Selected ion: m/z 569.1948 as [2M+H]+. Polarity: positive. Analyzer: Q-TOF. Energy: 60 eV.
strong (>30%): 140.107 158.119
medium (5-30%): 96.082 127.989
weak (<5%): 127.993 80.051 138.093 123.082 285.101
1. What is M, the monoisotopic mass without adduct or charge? 284.0928
2. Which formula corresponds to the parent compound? C13H17ClN2O3
3. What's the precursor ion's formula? C26H35Cl2N4O6+
4. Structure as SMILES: O=C(O)CCC1CCCN(C(=O)c2cc(Cl)c[nH]2)C1
